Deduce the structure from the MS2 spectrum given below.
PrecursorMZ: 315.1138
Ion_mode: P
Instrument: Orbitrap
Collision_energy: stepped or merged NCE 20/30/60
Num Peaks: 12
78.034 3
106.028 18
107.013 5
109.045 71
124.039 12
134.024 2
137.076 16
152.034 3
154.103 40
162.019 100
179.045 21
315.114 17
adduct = [M+H]+
neutral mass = 314.1067
precursor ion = C17H16FN2O3+
fragments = 179.045 C8H7N2O3+, 162.019 C8H4NO3+, 154.103 C9H13FN+, 109.045 C7H6F+, 106.028 C6H4NO+
diagnostic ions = 109.045 = fluorobenzyl
formula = C17H15FN2O3
rdbe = 11
groups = amide, benzene ring, aryl fluoride
smiles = CC(CNC(=O)c1cccc2[nH]c(=O)oc12)c1cccc(F)c1
